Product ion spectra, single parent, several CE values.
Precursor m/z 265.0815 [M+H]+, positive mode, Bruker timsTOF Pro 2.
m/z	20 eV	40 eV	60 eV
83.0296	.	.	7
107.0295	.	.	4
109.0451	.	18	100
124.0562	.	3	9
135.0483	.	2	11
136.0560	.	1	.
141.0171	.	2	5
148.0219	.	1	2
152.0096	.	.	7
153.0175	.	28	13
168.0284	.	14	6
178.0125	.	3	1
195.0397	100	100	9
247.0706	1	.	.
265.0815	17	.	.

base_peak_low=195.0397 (C9H8FN2S+); base_peak_high=109.0451 (C7H6F+)
Which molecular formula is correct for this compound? C13H13FN2OS. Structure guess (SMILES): CC(C)C(=O)Nc1nc(-c2ccc(F)cc2)cs1.
